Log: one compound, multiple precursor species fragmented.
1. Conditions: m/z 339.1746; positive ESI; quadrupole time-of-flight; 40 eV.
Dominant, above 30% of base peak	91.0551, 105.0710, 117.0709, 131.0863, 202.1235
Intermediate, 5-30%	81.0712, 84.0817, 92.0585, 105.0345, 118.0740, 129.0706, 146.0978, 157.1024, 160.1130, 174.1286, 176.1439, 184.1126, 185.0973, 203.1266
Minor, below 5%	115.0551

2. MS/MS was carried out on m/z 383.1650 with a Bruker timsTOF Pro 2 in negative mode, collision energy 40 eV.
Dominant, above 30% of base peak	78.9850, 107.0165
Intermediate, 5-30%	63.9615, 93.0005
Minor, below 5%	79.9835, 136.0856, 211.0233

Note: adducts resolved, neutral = 338.1673 from 339.1746 as [M+H]+; 338.1668 from 383.1650 as [M+HCOO]-.
What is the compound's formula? C17H26N2O3S. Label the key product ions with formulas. from the [M+HCOO]- precursor, 107.0165 C3H7O2S-; 93.0005 C2H5O2S-; 78.9850 CH3O2S-; 63.9615 O2S-. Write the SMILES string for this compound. CCS(=O)(=O)CCNC(=O)N1CCCC(c2ccccc2)CC1.
